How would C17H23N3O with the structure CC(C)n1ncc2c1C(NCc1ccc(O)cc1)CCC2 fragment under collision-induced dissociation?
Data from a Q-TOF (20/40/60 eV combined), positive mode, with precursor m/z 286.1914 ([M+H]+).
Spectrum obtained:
[77.0389, 13%]
[79.0546, 2%]
[80.0498, 2%]
[81.0451, 3%]
[94.0653, 12%]
[107.0493, 58%]
[121.0764, 100%]
[138.1028, 11%]
[163.1234, 3%]
[180.1499, 6%]
[244.1445, 6%]
[286.1914, 54%]
CCS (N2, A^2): 167.1
